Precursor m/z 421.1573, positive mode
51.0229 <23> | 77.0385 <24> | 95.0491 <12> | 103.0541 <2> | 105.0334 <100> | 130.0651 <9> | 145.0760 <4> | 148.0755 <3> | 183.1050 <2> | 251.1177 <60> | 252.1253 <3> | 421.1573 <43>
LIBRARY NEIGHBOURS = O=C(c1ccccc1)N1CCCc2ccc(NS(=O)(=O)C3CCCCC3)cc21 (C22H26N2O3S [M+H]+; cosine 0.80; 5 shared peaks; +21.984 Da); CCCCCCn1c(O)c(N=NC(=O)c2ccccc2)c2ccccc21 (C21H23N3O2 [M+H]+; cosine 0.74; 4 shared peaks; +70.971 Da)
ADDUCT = [M+H]+
FORMULA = C24H24N2O3S
FRAGMENTS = 251.1177 C16H15N2O+; 105.0334 C7H5O+; 77.0385 C6H5+
DIAGNOSTIC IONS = 105.0334 = benzoyl, 77.0385 = phenyl
SMILES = c1cccc(C(=O)N2CCCc3cc(NS(=O)(=O)c4cc(C)ccc4C)ccc32)c1
INSTRUMENT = Orbitrap ID-X, MSn scans merged into one pseudo-MS2
COLLISION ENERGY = NCE 20/30/40/60 merged
